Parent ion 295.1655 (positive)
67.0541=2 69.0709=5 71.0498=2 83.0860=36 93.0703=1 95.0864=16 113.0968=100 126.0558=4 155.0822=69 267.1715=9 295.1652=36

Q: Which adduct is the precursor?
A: [M+H]+
Q: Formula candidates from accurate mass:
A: C15H22N2O4 (+0.9 ppm), C10H23ClN6O2 (+3.8 ppm), C9H23N6O3P (+4.4 ppm); 21 CHNOPSFCl formulas within 10 ppm
Q: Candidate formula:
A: C15H22N2O4
Q: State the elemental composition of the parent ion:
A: C15H23N2O4+
Q: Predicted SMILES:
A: CC(C)C1CCOC1C(=O)N1CC(c2cc(CO)on2)C1
Q: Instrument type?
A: Bruker timsTOF Pro 2
Q: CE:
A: stepped 20/40/60 eV
Q: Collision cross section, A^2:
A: 168.0
